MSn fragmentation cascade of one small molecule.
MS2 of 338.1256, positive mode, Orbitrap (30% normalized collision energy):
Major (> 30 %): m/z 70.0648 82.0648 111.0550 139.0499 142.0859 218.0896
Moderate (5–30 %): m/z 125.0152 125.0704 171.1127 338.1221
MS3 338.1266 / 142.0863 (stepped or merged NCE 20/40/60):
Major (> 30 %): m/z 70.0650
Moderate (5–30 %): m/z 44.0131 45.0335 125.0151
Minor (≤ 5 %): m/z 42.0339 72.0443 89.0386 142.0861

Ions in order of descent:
C16H21ClN3O3+, minus C9H9ClN2O gives C7H12NO2+
1. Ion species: [M+H]+
2. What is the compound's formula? C16H20ClN3O3
3. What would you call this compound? N-[(2-chlorophenyl)methyl]-2-methyl-3-oxo-1-oxa-4,8-diazaspiro[4.5]decane-8-carboxamide
4. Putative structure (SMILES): CC1OC2(CCN(C(=O)NCc3ccccc3Cl)CC2)NC1=O
